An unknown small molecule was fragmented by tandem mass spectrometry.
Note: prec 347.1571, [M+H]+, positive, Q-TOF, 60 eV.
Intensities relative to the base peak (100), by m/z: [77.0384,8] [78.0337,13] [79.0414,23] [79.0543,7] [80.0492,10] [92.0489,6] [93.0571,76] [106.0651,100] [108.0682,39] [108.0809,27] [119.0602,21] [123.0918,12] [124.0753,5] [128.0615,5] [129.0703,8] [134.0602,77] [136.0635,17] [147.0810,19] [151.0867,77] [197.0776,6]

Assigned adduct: [M+H]+. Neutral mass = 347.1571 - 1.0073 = 346.1498 Da.
formula_candidates=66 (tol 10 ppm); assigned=C19H20F2N2O2; error=+1.6 ppm; rdbe=10
Interpretation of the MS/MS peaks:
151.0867 C8H11N2O+, loss of C11H10F2O
134.0602 C8H8NO+, loss of C11H13F2NO
108.0682 C6H8N2+, loss of C13H13F2O2
106.0651 C7H8N+, loss of C12H13F2NO2
93.0571 C6H7N+, loss of C13H14F2NO2
Observed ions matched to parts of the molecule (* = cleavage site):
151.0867 *NC(=O)c1ccncc1CC
134.0602 *C(=O)c1ccncc1CC
106.0651 *c1ccncc1CC
93.0571 *Cc1cnccc1*
The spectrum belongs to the C19H20F2N2O2 compound CCc1cnccc1C(=O)NC1CCCc2cc(OC(F)F)ccc21.
